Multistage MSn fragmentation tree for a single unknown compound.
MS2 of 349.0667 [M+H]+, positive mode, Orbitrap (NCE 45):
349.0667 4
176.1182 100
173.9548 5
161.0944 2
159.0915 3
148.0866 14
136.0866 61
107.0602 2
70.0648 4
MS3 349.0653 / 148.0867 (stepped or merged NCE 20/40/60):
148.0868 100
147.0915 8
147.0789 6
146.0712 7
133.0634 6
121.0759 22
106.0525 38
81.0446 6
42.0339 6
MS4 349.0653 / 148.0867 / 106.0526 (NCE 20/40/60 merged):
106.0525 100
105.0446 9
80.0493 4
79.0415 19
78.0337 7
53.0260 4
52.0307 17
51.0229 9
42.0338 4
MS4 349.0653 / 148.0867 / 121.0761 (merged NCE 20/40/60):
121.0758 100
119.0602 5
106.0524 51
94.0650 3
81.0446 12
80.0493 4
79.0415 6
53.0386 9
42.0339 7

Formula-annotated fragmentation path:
C15H18BrN4O+, minus C7H8BrNO gives C8H10N3+, minus C2H4N gives C6H6N2+
C15H18BrN4O+, minus C7H8BrNO gives C8H10N3+, minus CHN gives C7H9N2+
Empirical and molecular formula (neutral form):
C15H17BrN4O
Enter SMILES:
Cc1ncnc(N2CCC(Oc3ccncc3Br)C2)c1C
